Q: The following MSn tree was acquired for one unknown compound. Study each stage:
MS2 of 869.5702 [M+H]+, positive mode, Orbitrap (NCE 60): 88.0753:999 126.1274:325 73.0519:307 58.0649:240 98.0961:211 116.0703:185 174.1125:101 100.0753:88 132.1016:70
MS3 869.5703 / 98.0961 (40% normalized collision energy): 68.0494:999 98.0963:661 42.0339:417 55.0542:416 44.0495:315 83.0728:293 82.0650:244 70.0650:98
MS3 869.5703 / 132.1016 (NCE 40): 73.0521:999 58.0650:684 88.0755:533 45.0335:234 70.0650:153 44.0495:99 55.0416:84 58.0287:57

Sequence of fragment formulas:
C46H81N2O13+, minus C40H69NO13 gives C6H12N+
C46H81N2O13+, minus C40H67NO11 gives C6H14NO2+
- Chemical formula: C46H80N2O13
- What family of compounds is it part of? Carbohydrates and carbohydrate conjugates
- Output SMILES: CCC1OC(=O)CC(O)C(C)C(OC2OC(C)C(O)C(N(C)C)C2O)C(CCN2CC(C)CC(C)C2)CC(C)C(=O)C=CC(C)=CC1COC1OC(C)C(O)C(OC)C1OC
- Which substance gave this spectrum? Tilmicosin
